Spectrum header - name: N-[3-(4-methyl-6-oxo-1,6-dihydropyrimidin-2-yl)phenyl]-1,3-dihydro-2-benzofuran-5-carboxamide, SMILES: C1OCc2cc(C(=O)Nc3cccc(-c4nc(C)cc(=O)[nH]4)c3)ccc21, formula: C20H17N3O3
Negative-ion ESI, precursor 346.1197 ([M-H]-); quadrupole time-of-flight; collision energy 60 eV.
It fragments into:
strong (>30%): 115.031 143.025 183.056 [C11H7N2O-] 226.062 [C12H8N3O2-]
medium (5-30%): 117.045 119.051 [C8H7O-] 199.075 235.085 261.065 263.082
weak (<5%): 90.036 [C6H4N-] 115.036 172.065 [C10H8N2O-] 184.065 [C11H8N2O-] 233.073 234.079
